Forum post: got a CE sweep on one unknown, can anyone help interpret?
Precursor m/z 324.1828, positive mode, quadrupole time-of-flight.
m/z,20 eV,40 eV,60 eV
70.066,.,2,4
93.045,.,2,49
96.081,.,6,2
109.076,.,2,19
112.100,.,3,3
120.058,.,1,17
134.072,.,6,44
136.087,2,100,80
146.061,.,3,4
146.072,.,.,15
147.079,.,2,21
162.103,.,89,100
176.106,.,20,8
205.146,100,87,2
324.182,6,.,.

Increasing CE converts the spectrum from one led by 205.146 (C11H17N4+) to one led by 162.103 (C9H12N3+).
Adduct	[M+H]+
Fragments	205.146 C11H17N4+, 162.103 C9H12N3+, 146.072 C8H8N3+, 136.087 C7H10N3+, 134.072 C7H8N3+, 120.058 C6H6N3+, 109.076 C6H9N2+, 93.045 C5H5N2+
Formula	C18H21N5O
Smiles	Cc1nccnc1N1CCN(C(C)c2nc3ccccc3o2)CC1
